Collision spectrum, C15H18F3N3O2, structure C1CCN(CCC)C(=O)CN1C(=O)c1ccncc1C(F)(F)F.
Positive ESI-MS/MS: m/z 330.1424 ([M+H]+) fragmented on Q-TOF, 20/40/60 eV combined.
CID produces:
# high (> 30 %)
146.022 174.017 310.137 330.143
# mid (5–30 %)
86.097 98.097 100.112 148.037 183.037 231.074 245.090 282.141 302.147
